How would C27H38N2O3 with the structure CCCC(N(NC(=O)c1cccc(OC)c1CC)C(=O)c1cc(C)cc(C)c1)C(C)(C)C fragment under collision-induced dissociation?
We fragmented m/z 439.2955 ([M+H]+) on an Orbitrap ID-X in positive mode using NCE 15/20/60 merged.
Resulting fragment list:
above 30% of base peak: 163.0755 [C10H11O2+]. 5-30%: 105.0697 [C8H9+] 121.0647 [C8H9O+] 123.0803 [C8H11O+] 133.0649 [C9H9O+] 135.0804 [C9H11O+] 327.1708 [C19H23N2O3+]. below 5%: 79.0540 [C6H7+] 91.0541 [C7H7+] 93.0697 [C7H9+] 103.0541 [C8H7+] 145.0649 [C10H9O+].
